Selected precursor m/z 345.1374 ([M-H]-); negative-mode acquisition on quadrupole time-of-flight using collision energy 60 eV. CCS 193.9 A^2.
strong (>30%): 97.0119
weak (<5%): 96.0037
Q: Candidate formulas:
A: C17H22N4O2S (-4.8 ppm), C16H23FO7 (+5.5 ppm), C12H25F2N2O5P (-6.5 ppm); 71 CHNOPSFCl formulas within 10 ppm
Q: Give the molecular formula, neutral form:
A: C17H22N4O2S
Q: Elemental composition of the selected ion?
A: C17H21N4O2S-
Q: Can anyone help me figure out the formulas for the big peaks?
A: 97.0119 C5H5S-
Q: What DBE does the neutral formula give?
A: 9
Q: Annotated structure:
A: C1CC(NC(=O)c2ccc(C)s2)CCN1c1cc(C)nc(OC)n1
